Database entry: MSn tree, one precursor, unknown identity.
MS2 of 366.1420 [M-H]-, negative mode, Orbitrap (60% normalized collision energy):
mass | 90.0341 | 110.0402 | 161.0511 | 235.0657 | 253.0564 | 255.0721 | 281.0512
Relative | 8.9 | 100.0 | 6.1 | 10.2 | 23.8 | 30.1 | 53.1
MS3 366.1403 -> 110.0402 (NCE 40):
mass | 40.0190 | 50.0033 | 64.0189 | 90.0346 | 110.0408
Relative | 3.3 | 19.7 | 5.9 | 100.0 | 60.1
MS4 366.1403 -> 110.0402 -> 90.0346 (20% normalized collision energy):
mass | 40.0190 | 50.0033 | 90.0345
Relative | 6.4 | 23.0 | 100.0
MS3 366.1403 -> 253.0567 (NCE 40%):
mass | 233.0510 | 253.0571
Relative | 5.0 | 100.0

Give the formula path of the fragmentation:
C21H18F2N3O- -(C15H13FN2O)-> C6H5FN- -(FH)-> C6H4N-
C21H18F2N3O- -(C6H11NO)-> C15H7F2N2-
- Assigned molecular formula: C21H19F2N3O
- Assigned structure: O=C(c1cnc2ccc(F)cc2c1Nc1cccc(F)c1)N1CCCCC1
